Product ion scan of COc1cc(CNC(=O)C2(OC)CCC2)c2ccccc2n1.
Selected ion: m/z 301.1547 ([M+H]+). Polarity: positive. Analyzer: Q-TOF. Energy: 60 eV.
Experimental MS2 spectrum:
173.084 100 C11H11NO+
128.051 55 C9H6N+
141.058 48 C10H7N+
187.087 47 C11H11N2O+
140.050 44 C10H6N+
155.062 34 C10H7N2+
172.066 34 C10H8N2O+
130.066 33 C9H8N+
215.082 29 C12H11N2O2+
183.057 23 C11H7N2O+
173.071 21 C10H9N2O+
160.076 18 C10H10NO+
171.057 17 C10H7N2O+
145.077 16 C9H9N2+
144.081 15 C10H10N+
144.069 14 C9H8N2+
CCS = 170.3
